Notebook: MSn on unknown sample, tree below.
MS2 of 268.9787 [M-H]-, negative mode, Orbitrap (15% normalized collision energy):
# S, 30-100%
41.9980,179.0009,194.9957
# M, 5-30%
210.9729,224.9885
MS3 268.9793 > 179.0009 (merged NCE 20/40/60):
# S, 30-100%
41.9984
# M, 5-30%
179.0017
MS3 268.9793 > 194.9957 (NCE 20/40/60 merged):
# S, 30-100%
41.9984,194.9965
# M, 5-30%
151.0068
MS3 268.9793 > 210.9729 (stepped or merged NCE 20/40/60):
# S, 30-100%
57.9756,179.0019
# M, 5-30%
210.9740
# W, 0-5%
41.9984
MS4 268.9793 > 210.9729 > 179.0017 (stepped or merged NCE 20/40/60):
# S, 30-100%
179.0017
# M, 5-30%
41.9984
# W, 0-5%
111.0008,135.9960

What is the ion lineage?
C10H6ClN2O3S- -(C2H2O2S)-> C8H4ClN2O-
C10H6ClN2O3S- -(C2H2O2)-> C8H4ClN2OS- -(S)-> C8H4ClN2O-
formula	C10H7ClN2O3S
smiles	O=C(O)CSc1nnc(-c2ccc(Cl)cc2)o1
